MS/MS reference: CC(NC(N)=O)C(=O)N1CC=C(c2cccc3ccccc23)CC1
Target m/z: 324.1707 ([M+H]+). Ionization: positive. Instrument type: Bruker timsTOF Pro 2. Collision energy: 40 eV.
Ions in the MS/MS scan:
MZ;Rel. Int.;annotation
87.0553;4;C3H7N2O+
115.0527;5;
152.0628;4;C12H8+
165.0702;19;C13H9+
178.0786;70;C14H10+
181.1020;6;C14H13+
191.0854;3;C15H11+
192.0930;3;C15H12+
193.1020;100;C15H13+
Ion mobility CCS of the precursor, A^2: 184.9
